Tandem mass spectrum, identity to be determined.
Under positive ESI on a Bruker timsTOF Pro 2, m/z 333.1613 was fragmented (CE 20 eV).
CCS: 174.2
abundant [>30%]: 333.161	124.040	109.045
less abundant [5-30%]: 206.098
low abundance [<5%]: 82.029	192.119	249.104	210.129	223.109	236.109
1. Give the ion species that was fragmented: [M+H]+
2. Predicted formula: C18H21FN2O3
3. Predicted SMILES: Cc1noc(C)c1C(=O)N(Cc1cccc(F)c1)CC1CCCO1
